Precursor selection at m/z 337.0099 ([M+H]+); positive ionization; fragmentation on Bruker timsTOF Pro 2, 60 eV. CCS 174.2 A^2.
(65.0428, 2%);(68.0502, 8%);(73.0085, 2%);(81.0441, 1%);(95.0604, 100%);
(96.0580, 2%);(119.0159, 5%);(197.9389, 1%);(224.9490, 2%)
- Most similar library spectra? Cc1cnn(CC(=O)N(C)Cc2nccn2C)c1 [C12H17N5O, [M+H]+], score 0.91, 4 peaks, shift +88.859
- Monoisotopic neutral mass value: 336.0022
- Molecular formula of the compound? C13H10BrFN4O
- Major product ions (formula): 95.0604 C5H7N2+
- Annotation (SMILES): c1c(Cn2cnc3c(F)cc(Br)cc3c2=O)cnn1C
- State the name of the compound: 6-bromo-8-fluoro-3-[(1-methyl-1H-pyrazol-4-yl)methyl]-3,4-dihydroquinazolin-4-one
